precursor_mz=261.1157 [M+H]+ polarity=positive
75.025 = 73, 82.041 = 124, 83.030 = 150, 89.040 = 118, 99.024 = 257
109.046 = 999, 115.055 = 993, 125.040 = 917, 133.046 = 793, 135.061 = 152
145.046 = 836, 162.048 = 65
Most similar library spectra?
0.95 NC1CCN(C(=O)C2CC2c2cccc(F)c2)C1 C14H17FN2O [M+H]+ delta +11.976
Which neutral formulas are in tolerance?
C12H18ClFN2O (-2.9 ppm), C13H13FN4O (+4.2 ppm), C13H21FS2 (+6.0 ppm), C8H13F5N4 (+9.2 ppm); 18 CHNOPSFCl formulas within 10 ppm
What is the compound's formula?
C13H13FN4O
Substructure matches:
amide, benzene ring, aryl fluoride
Putative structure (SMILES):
O=C(NCc1ncn[nH]1)C1CC1c1ccc(F)cc1
Instrument:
Bruker timsTOF Pro 2
Collision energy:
60 eV
CCS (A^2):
167.4
